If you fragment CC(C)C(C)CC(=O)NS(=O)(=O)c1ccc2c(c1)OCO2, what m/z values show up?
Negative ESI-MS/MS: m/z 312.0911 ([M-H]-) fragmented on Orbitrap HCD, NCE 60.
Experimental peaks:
+++ (> 30 %): 128.108, 121.029, 109.029, 108.021, 93.034, 91.018, 41.998 | ++ (5–30 %): 184.991
